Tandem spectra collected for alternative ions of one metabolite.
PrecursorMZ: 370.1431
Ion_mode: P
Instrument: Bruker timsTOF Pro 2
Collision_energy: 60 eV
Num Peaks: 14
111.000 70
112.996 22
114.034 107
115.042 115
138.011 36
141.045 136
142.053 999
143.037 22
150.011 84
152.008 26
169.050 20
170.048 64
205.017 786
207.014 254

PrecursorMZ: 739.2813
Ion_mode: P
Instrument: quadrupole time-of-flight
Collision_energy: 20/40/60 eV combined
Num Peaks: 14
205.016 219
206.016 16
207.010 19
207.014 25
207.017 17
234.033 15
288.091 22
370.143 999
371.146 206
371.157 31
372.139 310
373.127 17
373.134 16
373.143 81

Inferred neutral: 369.1358 from 370.1431 as [M+H]+; 369.1370 from 739.2813 as [2M+H]+
Top-ranked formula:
C19H20ClN5O
Write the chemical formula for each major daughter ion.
from the [M+H]+ precursor, 205.017 C10H6ClN2O+; 142.053 C9H6N2+; 141.045 C9H5N2+; 115.042 C8H5N+; 111.000 C6H4Cl+
Please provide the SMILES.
C1CC(c2c[nH]nc2C)CCN1C(=O)c1ccn(-c2ccccc2Cl)n1
